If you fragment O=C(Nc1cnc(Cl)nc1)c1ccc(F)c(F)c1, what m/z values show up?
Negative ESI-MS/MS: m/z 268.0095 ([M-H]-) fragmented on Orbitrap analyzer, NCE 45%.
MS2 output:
#m/z;INTENSITY;Annotation
41.9981;0.09;CNO-
65.9981;0.04;
90.0093;0.06;C4N3-
93.0142;0.14;C6H2F-
113.0204;1.00;C6H3F2-
128.9857;0.02;
153.9809;0.14;C5HClN3O-
157.0101;0.03;
205.0212;0.02;
237.9979;0.03;
240.0137;0.06;C10H5ClF2N3-
248.0022;0.04;C11H4ClFN3O-
268.0084;0.11;C11H5ClF2N3O-
